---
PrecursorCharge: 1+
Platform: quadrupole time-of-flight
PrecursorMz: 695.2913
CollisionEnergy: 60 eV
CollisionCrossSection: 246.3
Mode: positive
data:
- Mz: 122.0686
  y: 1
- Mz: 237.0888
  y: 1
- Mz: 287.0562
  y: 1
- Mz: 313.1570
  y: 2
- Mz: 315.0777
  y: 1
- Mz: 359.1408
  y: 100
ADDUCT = [2M+Na]+
NEUTRAL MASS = 336.1508
FORMULA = C17H24N2O3S
SMILES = COc1ccccc1CC(=O)N1CSCC1C(=O)N(C)C(C)C
